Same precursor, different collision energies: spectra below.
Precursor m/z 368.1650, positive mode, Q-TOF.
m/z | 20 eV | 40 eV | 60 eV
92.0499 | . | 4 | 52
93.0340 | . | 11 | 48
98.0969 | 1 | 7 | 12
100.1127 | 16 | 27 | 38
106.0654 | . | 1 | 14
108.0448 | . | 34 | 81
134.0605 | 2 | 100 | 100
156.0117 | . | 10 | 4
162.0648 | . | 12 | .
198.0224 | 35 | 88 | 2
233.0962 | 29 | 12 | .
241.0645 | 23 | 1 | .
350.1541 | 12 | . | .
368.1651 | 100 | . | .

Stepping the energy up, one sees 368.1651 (C17H26N3O4S+) lose its lead to 134.0605 (C8H8NO+).
{"adduct": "[M+H]+", "fragments": "350.1541 C17H24N3O3S+; 241.0645 C10H13N2O3S+; 198.0224 C8H8NO3S+; 156.0117 C6H6NO2S+; 134.0605 C8H8NO+; 108.0448 C6H6NO+; 106.0654 C7H8N+; 100.1127 C6H14N+", "formula": "C17H25N3O4S", "smiles": "CC(=O)Nc1ccc(S(=O)(=O)NC(C)C(=O)N2CCCCCC2)cc1"}
